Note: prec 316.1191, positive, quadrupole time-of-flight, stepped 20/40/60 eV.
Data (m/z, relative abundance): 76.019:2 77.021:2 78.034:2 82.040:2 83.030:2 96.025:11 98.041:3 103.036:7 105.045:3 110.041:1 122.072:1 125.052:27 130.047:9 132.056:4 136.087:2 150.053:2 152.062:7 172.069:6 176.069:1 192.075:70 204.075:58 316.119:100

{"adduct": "[M+H]+", "formula": "C13H13F4N5", "precursor_ion": "C13H14F4N5+", "groups": "pyridine, trifluoromethyl, aryl fluoride", "smiles": "Fc1cccc(NCc2nnc3n2CC(C(F)(F)F)CC3)n1", "name": "6-fluoro-N-{[6-(trifluoromethyl)-5H,6H,7H,8H-[1,2,4]triazolo[4,3-a]pyridin-3-yl]methyl}pyridin-2-amine"}
